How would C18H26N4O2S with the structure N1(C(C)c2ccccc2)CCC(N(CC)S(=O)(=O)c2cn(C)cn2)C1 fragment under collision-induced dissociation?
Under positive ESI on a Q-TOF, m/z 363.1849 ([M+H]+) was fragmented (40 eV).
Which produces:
70.0649 [267] C4H8N+ / 77.0386 [46] C6H5+ / 79.0542 [54] C6H7+ / 83.0603 [29] C4H7N2+ / 84.0806 [33] C5H10N+ / 103.0546 [56] C8H7+ / 105.0702 [999] C8H9+ / 129.0121 [57] C4H5N2OS+ / 131.0281 [24] / 145.0071 [241] C4H5N2O2S+ / 147.0228 [22] / 190.0651 [319] / 214.0645 [29] C8H12N3O2S+ / 230.0957 [72] C9H16N3O2S+ / 259.1234 [177]
Ion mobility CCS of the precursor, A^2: 182.6
